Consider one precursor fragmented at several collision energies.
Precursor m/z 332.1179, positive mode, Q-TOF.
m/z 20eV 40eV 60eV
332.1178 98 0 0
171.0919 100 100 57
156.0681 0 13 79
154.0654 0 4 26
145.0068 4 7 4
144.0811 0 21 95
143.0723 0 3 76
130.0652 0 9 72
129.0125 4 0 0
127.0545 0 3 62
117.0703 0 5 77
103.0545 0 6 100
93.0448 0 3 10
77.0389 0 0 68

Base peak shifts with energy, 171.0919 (C11H11N2+) first, then 103.0545 (C8H7+) at the top of the ramp.
{"adduct": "[M+H]+", "fragments": "171.0919 C11H11N2+; 156.0681 C10H8N2+; 154.0654 C11H8N+; 103.0545 C8H7+; 77.0389 C6H5+", "formula": "C15H17N5O2S", "smiles": "CC(NS(=O)(=O)c1cnn(C)c1)c1cccc(-n2cccn2)c1"}
